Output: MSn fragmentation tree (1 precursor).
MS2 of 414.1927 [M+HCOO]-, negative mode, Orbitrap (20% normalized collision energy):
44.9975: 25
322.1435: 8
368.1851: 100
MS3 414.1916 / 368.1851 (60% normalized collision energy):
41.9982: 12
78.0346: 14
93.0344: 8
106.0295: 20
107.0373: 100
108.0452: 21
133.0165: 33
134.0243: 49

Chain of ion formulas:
C23H28NO6-, minus CH2O2 gives C22H26NO4-
- State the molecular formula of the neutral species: C22H27NO4
- Enter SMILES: CCOC(=O)c1cc(NC(=O)C(C)c2ccc(CC(C)C)cc2)ccc1O
